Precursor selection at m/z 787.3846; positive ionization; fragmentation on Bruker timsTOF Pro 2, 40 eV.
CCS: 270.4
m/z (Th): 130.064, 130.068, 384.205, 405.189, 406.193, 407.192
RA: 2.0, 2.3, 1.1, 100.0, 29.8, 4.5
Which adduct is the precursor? [2M+Na]+
What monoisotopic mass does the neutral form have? 382.1980
Formula: C19H25F3N4O
Structure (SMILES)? CCN(Cc1ccc2[nH]ccc2c1)C(=O)NC1CCN(CC(F)(F)F)CC1
